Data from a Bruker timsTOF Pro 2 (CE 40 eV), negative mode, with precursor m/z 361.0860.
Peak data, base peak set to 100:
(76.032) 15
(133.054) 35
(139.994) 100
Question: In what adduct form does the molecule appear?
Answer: [M-H]-
Question: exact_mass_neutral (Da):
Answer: 362.0936
Question: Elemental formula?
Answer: C17H18N2O5S
Question: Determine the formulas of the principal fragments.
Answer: 139.994 C6H4O2S-, 133.054 C8H7NO-, 76.032 C6H4-
Question: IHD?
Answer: 10
Question: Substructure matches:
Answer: ester, amide, methoxy, aniline nitrogen, sulfonamide, benzene ring
Question: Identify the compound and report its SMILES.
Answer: CNC(=O)c1ccc(S(=O)(=O)N(C)c2ccccc2C(=O)OC)cc1
